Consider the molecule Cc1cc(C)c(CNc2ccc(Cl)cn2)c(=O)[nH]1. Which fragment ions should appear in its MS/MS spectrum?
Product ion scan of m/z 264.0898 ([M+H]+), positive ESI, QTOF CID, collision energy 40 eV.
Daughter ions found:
136.076; 100% "C8H10NO+" | 108.081; 29% "C7H10N+" | 93.057; 11% "C6H7N+" | 92.050; 2% "C6H6N+"
